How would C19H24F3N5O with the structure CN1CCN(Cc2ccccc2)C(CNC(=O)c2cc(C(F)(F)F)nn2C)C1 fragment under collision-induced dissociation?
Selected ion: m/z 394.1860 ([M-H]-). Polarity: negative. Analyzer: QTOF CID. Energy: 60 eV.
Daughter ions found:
INTENSE:
79.0313 68.9969 [CF3-] 64.0076
FAINT:
149.0326 [C5H4F3N2-] 149.0372 65.0149 129.0262 [C5H3F2N2-]
